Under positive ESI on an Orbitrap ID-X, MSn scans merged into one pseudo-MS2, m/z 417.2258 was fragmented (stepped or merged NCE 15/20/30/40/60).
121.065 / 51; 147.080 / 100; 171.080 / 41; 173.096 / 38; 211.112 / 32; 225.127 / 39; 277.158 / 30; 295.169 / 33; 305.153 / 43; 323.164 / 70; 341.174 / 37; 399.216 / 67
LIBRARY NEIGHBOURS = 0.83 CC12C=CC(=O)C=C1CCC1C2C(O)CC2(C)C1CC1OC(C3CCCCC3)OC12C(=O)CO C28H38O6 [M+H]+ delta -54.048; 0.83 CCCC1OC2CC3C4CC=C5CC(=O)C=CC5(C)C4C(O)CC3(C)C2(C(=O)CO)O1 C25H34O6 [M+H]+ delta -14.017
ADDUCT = [M+H]+
CANDIDATE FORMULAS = C11H30FN10O4P (+2.9 ppm), C24H32O6 (-3.3 ppm), C15H34F2N6OS2 (-4.4 ppm); 47 CHNOPSFCl formulas within 5 ppm
FORMULA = C24H32O6
FRAGMENTS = 399.216 C24H31O5+; 323.164 C21H23O3+; 305.153 C21H21O2+; 225.127 C16H17O+; 173.096 C12H13O+; 171.080 C12H11O+; 147.080 C10H11O+; 121.065 C8H9O+
SMILES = CC1(C)OC2CC3C4CCC5=CC(=O)C=CC5(C)C4C(O)CC3(C)C2(C(=O)CO)O1
NAME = Desonide
